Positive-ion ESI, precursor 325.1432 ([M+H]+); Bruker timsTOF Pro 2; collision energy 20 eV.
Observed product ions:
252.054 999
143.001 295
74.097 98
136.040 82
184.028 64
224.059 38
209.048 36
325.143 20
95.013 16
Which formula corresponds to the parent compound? C15H21ClN4O2
What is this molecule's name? 4-chloro-N-[2-(diethylamino)-2-(furan-2-yl)ethyl]-1-methyl-1H-pyrazole-5-carboxamide
Annotated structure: CCN(CC)C(CNC(=O)c1c(Cl)cnn1C)c1ccco1
